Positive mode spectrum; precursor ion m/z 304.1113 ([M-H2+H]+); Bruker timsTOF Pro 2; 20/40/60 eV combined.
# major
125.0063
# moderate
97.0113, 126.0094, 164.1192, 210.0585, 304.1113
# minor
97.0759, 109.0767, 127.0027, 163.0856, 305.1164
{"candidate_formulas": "C15H19N3O2S (-0.4 ppm), C8H19N9S2 (-2.7 ppm), C12H20FN3O3S (-4.2 ppm); 39 CHNOPSFCl formulas within 10 ppm", "formula": "C15H19N3O2S", "precursor_ion": "C15H18N3O2S+", "smiles": "Cc1cscc1C(=O)NC1CCOC1c1cnn(C)c1C"}
